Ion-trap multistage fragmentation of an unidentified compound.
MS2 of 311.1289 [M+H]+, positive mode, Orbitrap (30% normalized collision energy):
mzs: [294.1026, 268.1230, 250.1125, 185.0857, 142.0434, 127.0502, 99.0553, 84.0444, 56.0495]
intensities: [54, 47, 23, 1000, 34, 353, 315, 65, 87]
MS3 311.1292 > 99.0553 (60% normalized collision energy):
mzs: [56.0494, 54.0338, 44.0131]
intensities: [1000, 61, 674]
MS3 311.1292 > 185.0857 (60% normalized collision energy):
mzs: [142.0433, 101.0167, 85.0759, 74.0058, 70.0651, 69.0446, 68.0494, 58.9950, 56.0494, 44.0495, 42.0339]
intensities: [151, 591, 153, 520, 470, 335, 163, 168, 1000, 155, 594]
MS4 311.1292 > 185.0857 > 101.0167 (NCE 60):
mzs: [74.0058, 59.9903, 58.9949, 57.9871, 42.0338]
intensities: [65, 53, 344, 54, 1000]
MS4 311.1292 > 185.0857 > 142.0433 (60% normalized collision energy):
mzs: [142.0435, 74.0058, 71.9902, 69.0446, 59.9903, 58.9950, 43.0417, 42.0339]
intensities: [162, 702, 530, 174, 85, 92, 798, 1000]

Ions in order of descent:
C12H19N6O2S+ -(C8H12N4OS)-> C4H7N2O+
C12H19N6O2S+ -(C5H6N2O2)-> C7H13N4S+ -(C4H8N2)-> C3H5N2S+
C12H19N6O2S+ -(C5H6N2O2)-> C7H13N4S+ -(C2H5N)-> C5H8N3S+
What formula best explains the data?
C12H18N6O2S
Proposed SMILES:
C1CN(C(=O)C2(NC(N)=O)CC2)CCN1c1nc(C)ns1
